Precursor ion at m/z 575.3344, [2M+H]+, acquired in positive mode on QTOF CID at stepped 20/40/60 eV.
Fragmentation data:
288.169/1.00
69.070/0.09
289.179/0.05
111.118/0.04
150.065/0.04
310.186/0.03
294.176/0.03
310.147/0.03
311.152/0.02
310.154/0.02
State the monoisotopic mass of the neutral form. 287.1634
What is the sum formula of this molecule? C16H21N3O2
For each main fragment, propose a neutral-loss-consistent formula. 288.169 C16H22N3O2+, 150.065 C7H8N3O+, 111.118 C8H15+, 69.070 C5H9+
Write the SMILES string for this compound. Cc1ccc(-c2noc(C3CCC(C)(C)CC3)n2)c(=O)[nH]1
So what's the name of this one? 3-[5-(4,4-dimethylcyclohexyl)-1,2,4-oxadiazol-3-yl]-6-methyl-1,2-dihydropyridin-2-one
